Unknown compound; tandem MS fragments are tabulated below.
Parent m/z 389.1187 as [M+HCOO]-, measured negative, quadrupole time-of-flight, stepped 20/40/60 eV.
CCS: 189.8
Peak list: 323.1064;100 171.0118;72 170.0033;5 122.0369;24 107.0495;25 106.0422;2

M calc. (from [M+HCOO]-): 389.1187 - 44.9982 = 344.1205 Da
Mass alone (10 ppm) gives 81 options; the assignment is C15H21FN2O4S, error -0.3 ppm, RDBE 6.
Fragment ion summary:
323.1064 C15H19N2O4S-, loss of CH3FO2
122.0369 C7H6O2-, loss of C9H16FN2O4S
107.0495 C7H7O-, loss of C9H15FN2O5S
The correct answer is 2-[1-(2-fluoro-6-methylbenzenesulfonyl)-3-hydroxypiperidin-3-yl]-N-methylacetamide, C15H21FN2O4S, SMILES CNC(=O)CC1(O)CCCN(S(=O)(=O)c2c(C)cccc2F)C1.
